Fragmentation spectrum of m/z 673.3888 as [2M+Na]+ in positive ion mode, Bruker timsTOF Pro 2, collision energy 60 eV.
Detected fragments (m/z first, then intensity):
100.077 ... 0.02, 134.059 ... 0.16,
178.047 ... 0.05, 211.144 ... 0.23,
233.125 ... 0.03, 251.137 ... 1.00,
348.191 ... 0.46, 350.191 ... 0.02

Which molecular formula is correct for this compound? C16H27N3O4
Proposed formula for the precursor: C32H54N6NaO8+
Product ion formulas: 211.144 C11H19N2O2+, 178.047 C7H9NNaO3+, 134.059 C6H9NNaO+
Tentative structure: CCN(CC)C(=O)N1CCCC(C(=O)N(CC(=O)O)C2CC2)C1
Compound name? 2-{N-cyclopropyl-1-[1-(diethylcarbamoyl)piperidin-3-yl]formamido}acetic acid
